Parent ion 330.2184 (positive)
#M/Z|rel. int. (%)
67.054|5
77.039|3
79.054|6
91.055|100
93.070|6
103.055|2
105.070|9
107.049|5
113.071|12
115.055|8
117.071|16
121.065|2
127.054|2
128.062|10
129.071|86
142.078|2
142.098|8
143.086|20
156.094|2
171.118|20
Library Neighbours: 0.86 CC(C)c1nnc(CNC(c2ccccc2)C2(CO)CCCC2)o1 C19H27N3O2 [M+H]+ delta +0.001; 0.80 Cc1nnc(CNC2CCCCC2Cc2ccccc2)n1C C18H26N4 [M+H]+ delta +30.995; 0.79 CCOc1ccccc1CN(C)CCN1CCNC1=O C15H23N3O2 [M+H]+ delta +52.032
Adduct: [M+H]+
Formula: C19H27N3O2
Fragments: 171.118 C13H15+; 143.086 C11H11+; 129.071 C10H9+; 117.071 C9H9+; 91.055 C7H7+
Diagnostic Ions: 91.055 = benzyl/tropylium
Groups: alcohol; secondary amine; benzene ring
Smiles: CC(C)c1noc(CNC(c2ccccc2)C2(CO)CCCC2)n1
Instrument: Bruker timsTOF Pro 2
Collision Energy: 40 eV
Ccs: 183.1
